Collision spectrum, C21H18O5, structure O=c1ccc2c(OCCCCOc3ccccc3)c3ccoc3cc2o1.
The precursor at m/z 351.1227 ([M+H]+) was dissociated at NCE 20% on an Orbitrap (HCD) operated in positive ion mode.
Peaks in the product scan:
55.054 38 C4H7+
107.049 325 C7H7O+
149.096 999 C10H13O+
203.034 31 C11H7O4+
215.035 21 C12H7O4+
257.081 32 C15H13O4+
351.124 36 C21H19O5+
